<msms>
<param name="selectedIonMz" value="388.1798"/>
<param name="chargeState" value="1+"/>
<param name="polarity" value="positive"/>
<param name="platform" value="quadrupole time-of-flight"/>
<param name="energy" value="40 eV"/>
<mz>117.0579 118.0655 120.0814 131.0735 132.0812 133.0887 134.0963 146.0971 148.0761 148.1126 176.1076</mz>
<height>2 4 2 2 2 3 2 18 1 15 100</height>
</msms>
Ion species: [M+H]+
How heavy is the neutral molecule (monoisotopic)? 387.1714
Which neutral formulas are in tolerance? C14H26ClN9S (+1.2 ppm), C21H26ClN3O2 (+3.0 ppm), C16H27Cl2N7 (+5.2 ppm), C17H24F3N5S (+5.4 ppm); 81 CHNOPSFCl formulas within 10 ppm
Based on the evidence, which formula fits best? C21H26ClN3O2
Peak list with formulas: 176.1076 C11H14NO+; 148.1126 C10H14N+; 146.0971 C10H12N+; 118.0655 C8H8N+
Structure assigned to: N-(3-chlorophenyl)-3-[methyl({[2-(morpholin-4-yl)phenyl]methyl})amino]propanamide
Can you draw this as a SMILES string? CN(CCC(=O)Nc1cccc(Cl)c1)Cc1ccccc1N1CCOCC1
